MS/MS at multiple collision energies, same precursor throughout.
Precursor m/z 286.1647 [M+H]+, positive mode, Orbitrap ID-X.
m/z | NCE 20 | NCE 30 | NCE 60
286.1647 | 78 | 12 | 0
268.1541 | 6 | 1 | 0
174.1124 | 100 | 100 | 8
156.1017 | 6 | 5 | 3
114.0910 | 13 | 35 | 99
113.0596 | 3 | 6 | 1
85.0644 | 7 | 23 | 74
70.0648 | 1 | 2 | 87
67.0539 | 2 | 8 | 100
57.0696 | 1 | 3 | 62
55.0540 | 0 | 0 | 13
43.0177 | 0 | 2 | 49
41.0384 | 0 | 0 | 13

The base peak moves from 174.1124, C8H16NO3+, at the lowest energy to 67.0539, C5H7+, at the highest.
fragments	174.1124 C8H16NO3+, 114.0910 C6H12NO+, 85.0644 C5H9O+, 70.0648 C4H8N+, 67.0539 C5H7+, 57.0696 C4H9+, 55.0540 C4H7+, 43.0177 C2H3O+
formula	C14H23NO5
smiles	O=C(O)CCN(CC1CCCO1)C(=O)C1CCCOC1
name	3-[1-(oxan-3-yl)-N-[(oxolan-2-yl)methyl]formamido]propanoic acid
